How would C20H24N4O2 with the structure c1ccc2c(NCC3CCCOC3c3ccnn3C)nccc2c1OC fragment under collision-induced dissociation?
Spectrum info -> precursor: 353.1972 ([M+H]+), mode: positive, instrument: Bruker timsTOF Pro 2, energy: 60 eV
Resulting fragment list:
strong (>30%): 103.0547 130.0652 [C9H8N+] 144.0685 [C9H8N2+] 145.0541 [C9H7NO+] 156.0684 [C10H8N2+] 171.0556 [C10H7N2O+] 172.0633 [C10H8N2O+] 187.0870 [C11H11N2O+]
medium (5-30%): 77.0391 [C6H5+] 95.0607 [C5H7N2+] 117.0578 [C8H7N+] 118.0548 [C7H6N2+] 129.0579 [C9H7N+] 155.0609 [C10H7N2+] 158.0604 [C10H8NO+] 167.1183 [C9H15N2O+]
Collision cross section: 182.6
